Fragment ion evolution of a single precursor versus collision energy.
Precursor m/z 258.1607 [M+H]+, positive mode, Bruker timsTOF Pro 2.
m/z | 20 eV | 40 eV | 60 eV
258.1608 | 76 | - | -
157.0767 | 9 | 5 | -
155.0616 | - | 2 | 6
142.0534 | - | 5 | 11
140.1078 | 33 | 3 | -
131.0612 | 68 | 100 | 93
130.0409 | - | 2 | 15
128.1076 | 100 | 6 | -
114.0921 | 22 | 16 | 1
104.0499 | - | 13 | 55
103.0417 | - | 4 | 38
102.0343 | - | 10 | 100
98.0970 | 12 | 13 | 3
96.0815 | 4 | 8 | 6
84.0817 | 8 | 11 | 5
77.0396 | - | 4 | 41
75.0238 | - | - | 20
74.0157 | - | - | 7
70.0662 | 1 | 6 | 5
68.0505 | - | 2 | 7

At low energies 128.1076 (C7H14NO+) dominates the spectrum; 102.0343 (C7H4N+) does so at high energies.
FRAGMENTS	142.0534 C9H6N2+, 140.1078 C8H14NO+, 131.0612 C8H7N2+, 128.1076 C7H14NO+, 114.0921 C6H12NO+, 104.0499 C7H6N+, 103.0417 C7H5N+, 102.0343 C7H4N+
FORMULA	C15H19N3O
SMILES	N#Cc1ccc(NCC2CN(C3CC3)CCO2)cc1
